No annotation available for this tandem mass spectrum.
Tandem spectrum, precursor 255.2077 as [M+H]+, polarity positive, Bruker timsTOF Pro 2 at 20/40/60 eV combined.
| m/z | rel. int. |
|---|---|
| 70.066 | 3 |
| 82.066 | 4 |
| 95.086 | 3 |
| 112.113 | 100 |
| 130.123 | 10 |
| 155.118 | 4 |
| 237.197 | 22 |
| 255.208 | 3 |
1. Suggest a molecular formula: C14H26N2O2
2. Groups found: alcohol, urea
3. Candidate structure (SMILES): CC(C)(O)CN(C(=O)NC1CCC1(C)C)C1CC1
4. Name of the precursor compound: 3-cyclopropyl-1-(2,2-dimethylcyclobutyl)-3-(2-hydroxy-2-methylpropyl)urea
